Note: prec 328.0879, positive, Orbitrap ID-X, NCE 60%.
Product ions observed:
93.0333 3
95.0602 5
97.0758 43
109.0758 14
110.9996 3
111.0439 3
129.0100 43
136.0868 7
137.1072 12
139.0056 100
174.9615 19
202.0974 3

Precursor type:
[M+H]+
Formula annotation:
C14H18ClN3O2S
Identify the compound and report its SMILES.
Cc1cc(C)n(CC(C)NS(=O)(=O)c2ccc(Cl)cc2)n1
